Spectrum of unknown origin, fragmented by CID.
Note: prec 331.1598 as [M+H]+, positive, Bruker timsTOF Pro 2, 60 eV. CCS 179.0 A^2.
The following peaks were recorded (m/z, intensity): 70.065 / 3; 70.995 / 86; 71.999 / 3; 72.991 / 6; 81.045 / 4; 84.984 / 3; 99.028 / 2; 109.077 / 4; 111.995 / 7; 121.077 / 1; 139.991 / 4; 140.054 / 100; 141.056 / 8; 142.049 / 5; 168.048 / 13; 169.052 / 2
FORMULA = C17H22N4OS
SMILES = CCCc1nc(C)c(C(=O)N2CCN(c3ccccn3)CC2)s1
